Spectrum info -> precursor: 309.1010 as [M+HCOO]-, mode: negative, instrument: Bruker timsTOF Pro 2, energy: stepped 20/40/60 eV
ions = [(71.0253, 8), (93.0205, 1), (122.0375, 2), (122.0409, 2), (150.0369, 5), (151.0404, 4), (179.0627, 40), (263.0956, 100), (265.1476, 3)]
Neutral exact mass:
264.1023
The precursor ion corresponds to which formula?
C13H14FN4O4-
Major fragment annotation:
263.0956 C12H12FN4O2-, 179.0627 C9H8FN2O-, 150.0369 C8H5FNO-, 71.0253 C2H3N2O-
What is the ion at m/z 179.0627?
C9H8FN2O-
Annotated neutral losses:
CH2O2 (formic acid from the adduct) to 263.0956
Top-ranked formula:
C12H13FN4O2
Degree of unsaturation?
8
Structural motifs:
urea; benzene ring; aryl fluoride
Can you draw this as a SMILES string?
Cc1noc(CNC(=O)NCc2ccc(F)cc2)n1
